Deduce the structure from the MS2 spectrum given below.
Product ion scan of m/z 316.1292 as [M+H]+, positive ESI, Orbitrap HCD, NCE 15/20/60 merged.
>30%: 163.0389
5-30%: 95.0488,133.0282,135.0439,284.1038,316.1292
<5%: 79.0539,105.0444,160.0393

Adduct [M+H]+ -> M = 316.1292 - 1.0073 = 315.1219 Da
22 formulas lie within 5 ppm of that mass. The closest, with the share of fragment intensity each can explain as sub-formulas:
C16H17N3O4 +0.1 ppm, 100%
C9H17N9O2S -2.1 ppm, 100%
C10H18N7O3P +3.3 ppm, 89%
C13H18FN3O5 -3.6 ppm, 98%
C9H14FN9O3 +5.0 ppm, 89%
Coverage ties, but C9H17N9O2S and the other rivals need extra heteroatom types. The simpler C16H17N3O4 is right (+0.1 ppm; RDBE 10).
Formulas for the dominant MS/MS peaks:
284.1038 C15H14N3O3+, loss of methanol (CH4O)
163.0389 C9H7O3+, loss of C7H11N3O
135.0439 C8H7O2+, loss of C8H11N3O2
133.0282 C8H5O2+, loss of C8H13N3O2
95.0488 C6H7O+, loss of C10H11N3O3
Q: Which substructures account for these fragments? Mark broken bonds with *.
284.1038 *C(=O)c1ccccc1C(=O)N1CCCC1c1nc(C)no1
163.0389 *C(=O)c1ccccc1C(=O)OC
135.0439 *c1ccccc1C(=O)OC
133.0282 *c1ccccc1C(=O)OC
Taken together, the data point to COC(=O)c1ccccc1C(=O)N1CCCC1c1nc(C)no1 (C16H17N3O4).
